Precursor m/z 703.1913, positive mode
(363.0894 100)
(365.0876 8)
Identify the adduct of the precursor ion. [2M+Na]+. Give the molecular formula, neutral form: C17H16N4O2S. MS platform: Bruker timsTOF Pro 2. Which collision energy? 20 eV. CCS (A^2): 257.3.
